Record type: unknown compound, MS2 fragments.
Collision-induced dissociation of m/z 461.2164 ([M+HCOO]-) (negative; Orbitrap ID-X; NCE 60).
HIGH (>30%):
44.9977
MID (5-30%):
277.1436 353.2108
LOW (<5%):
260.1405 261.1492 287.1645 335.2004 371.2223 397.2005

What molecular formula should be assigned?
C24H32O6
Metabolite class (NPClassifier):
Terpenoids > Steroids > Bufadienolides
Structure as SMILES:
CC12CCC(O)CC1CCC1C2C(=O)C(O)C2(C)C(c3ccc(=O)oc3)CCC12O
